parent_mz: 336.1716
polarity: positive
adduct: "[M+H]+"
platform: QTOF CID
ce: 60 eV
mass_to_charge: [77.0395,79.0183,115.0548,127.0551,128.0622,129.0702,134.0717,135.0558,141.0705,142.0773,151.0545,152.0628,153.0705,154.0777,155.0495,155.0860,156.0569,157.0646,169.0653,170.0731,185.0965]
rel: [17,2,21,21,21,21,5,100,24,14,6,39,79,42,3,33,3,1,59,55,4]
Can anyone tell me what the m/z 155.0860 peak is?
C12H11+
Peaks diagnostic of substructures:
77.0395 = phenyl
What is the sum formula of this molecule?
C20H21N3O2
Assigned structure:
COc1ccc2ccccc2c1CCNC(=O)c1cc2n(n1)CCC2
Compound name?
N-[2-(2-methoxynaphthalen-1-yl)ethyl]-4H,5H,6H-pyrrolo[1,2-b]pyrazole-2-carboxamide
